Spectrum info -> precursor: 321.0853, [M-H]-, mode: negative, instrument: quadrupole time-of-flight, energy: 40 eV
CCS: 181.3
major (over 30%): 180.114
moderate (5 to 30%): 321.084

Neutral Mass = 322.0922
Formula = C14H18N4OS2
Smiles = O=C(Nc1nnc(-c2ccsc2)s1)N1CCCCCCC1
